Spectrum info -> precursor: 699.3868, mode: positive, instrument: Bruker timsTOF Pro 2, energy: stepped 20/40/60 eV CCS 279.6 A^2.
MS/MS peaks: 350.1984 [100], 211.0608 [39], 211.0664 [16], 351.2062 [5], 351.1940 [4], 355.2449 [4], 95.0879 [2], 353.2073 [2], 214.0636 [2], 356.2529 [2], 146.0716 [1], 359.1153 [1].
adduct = [2M+H]+
neutral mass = 349.1903
formula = C20H23N5O
fragments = 350.1984 C20H24N5O+; 211.0608 C11H7N4O+
groups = amide, nitrile, benzene ring, pyrrolidine, pyrazole
name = 5-amino-1-[4-(2-cyclopentylpyrrolidine-1-carbonyl)phenyl]-1H-pyrazole-4-carbonitrile
smiles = N#Cc1cnn(-c2ccc(C(=O)N3CCCC3C3CCCC3)cc2)c1N
